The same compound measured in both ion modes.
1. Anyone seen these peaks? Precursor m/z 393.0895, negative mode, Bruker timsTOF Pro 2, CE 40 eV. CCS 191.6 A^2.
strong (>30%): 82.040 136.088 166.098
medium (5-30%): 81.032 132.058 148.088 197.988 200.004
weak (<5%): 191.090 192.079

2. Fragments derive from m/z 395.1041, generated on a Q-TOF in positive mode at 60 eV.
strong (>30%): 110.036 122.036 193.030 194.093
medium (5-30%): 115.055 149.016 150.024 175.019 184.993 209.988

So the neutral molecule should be 394.0968 from 393.0895 as [M-H]-; 394.0968 from 395.1041 as [M+H]+.
Formula: C18H20Cl2N4O2
Fragments: from the [M+H]+ precursor, 209.988 C10H6Cl2N+, 150.024 C9H7Cl+, 149.016 C9H6Cl+, 115.055 C9H7+, 110.036 C4H4N3O+
Smiles: O=C(Nc1ccnn1CC1CCOC1)N1CCc2cc(Cl)cc(Cl)c2C1
Name: 6,8-dichloro-N-{1-[(oxolan-3-yl)methyl]-1H-pyrazol-5-yl}-1,2,3,4-tetrahydroisoquinoline-2-carboxamide
